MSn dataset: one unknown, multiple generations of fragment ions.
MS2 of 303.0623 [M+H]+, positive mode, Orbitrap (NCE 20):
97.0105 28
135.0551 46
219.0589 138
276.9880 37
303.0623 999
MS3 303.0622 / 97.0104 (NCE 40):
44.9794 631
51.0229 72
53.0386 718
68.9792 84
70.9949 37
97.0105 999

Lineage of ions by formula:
C15H15N2OS2+, minus C10H10N2OS gives C5H5S+
formula	C15H14N2OS2
smiles	COc1ccccc1Nc1nc(Cc2ccsc2)cs1
